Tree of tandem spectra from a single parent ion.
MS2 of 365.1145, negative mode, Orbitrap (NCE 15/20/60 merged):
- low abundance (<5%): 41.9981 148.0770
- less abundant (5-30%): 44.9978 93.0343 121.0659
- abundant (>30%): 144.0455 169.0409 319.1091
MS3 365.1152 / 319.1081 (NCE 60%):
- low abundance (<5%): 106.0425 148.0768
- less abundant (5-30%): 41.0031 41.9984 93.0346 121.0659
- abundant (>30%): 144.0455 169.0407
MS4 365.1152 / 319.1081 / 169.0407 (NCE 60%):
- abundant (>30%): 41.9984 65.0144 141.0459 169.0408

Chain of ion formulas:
C20H17N2O5-, minus CH2O2 gives C19H15N2O3-, minus C9H10O2 gives C10H5N2O-
1. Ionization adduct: [M+HCOO]-
2. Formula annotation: C19H16N2O3
3. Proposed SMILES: CC1Oc2ccccc2C1NC(=O)c1c[nH]c(=O)c2ccccc12
